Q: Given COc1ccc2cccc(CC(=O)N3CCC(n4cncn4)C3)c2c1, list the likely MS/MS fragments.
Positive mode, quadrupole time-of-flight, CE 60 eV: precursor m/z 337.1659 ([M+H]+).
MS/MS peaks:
70.0656 | 20 (C4H8N+)
115.0544 | 5 (C9H7+)
127.0543 | 3 (C10H7+)
128.0623 | 74 (C10H8+)
139.0991 | 2 (C6H11N4+)
141.0700 | 9 (C11H9+)
156.0573 | 32
171.0807 | 100 (C12H11O+)
Collision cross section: 169.9
